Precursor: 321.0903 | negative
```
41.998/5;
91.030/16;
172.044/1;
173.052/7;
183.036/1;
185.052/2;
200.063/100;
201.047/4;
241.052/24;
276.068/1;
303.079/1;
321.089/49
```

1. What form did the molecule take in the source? [M-H]-
2. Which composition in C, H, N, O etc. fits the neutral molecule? C16H11FN6O
3. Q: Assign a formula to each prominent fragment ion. 200.063 C11H7FN3-; 91.030 C5H3N2-; 41.998 CNO-
4. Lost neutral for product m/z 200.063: C5H3N3O
5. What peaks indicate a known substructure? 41.998 = cyanate
6. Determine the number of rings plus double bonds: 14
7. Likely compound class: Benzodiazines
8. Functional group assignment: amide; benzene ring; aryl fluoride
9. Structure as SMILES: n12cccc1c(NNC(=O)c1cnccn1)nc1cc(F)ccc12
10. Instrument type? Orbitrap ID-X, MSn scans merged into one pseudo-MS2
11. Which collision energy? stepped or merged NCE 20/40/45/60
